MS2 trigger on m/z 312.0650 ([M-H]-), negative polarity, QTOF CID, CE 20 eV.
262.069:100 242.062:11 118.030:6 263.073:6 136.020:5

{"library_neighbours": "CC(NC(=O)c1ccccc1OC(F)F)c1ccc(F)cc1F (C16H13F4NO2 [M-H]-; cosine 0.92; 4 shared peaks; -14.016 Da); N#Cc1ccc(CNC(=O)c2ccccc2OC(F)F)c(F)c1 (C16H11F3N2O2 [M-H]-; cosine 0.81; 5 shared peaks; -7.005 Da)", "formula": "C15H11F4NO2", "smiles": "O=C(NCc1ccc(F)cc1F)c1ccccc1OC(F)F"}
